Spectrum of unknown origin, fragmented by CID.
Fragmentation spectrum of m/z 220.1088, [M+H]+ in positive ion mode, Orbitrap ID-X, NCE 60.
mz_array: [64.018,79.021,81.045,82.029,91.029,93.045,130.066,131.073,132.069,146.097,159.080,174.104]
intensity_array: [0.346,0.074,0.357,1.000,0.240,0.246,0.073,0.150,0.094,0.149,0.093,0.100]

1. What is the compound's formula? C11H13N3O2
2. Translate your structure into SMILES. Cc1ccc(C)n1-c1c(C(=O)O)cnn1C
